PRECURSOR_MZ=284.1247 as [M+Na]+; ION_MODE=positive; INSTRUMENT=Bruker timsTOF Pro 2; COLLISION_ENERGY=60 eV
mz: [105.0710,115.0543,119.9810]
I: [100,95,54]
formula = C15H19NO3
smiles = Cc1ccc(CC(=O)N(CC(=O)O)C2CCC2)cc1
name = 2-[N-cyclobutyl-2-(4-methylphenyl)acetamido]acetic acid
